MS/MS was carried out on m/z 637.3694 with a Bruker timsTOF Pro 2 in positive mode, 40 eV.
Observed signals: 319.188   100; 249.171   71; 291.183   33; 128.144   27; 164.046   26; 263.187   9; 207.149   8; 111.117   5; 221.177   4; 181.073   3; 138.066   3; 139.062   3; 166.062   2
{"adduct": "[2M+H]+", "neutral_mass": "318.1804", "formula": "C15H22N6O2", "fragments": "319.188 C15H23N6O2+; 128.144 C8H18N+; 111.117 C8H15+", "groups": "amide", "smiles": "o1nc(Cn2cc(C(=O)NCC3(C)CCCCC3)nn2)nc1C"}
